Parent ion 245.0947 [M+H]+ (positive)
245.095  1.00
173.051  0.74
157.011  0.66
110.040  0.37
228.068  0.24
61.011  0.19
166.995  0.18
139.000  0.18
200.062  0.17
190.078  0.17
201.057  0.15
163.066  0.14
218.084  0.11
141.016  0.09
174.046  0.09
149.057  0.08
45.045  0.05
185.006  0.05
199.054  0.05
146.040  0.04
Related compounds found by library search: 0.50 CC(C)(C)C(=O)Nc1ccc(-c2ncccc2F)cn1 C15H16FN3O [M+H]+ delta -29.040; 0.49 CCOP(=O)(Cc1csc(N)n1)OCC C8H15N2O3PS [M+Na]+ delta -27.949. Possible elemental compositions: C13H12F4 (-0.4 ppm), C11H9FN6 (+0.6 ppm), C8H18F2N2S2 (-2.1 ppm), C12H17ClO3 (+3.3 ppm); 12 CHNOPSFCl formulas within 5 ppm. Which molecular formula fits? C11H9FN6. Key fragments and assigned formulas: 228.068 C11H7FN5+; 149.057 C5H5N6+; 110.040 C6H5FN+. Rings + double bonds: 10. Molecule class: Organoheterocyclic compounds > Pyrazolopyrimidines > Pyrazolo3,4-dpyrimidines. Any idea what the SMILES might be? Nc1ncnc2n[nH]c(Nc3ccc(F)cc3)c12. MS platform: Orbitrap ID-X. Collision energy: NCE 45.
